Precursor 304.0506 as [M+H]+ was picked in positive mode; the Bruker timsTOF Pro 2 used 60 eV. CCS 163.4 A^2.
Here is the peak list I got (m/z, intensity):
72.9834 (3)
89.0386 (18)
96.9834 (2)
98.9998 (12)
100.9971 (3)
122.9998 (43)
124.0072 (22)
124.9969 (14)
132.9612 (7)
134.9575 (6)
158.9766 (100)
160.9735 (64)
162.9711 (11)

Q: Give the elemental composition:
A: C13H15Cl2NO3
Q: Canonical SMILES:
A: O=C(O)C1(O)CCCN(Cc2cc(Cl)ccc2Cl)C1
